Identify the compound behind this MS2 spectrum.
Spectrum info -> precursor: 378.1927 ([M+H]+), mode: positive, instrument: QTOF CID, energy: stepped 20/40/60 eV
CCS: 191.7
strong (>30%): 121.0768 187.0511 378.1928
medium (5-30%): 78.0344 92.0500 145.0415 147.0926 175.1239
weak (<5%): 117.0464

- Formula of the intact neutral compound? C21H23N5O2
- Predicted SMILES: Cc1ccc(N2CCC(NC(=O)c3c(-c4ccccn4)noc3C)CC2)nc1
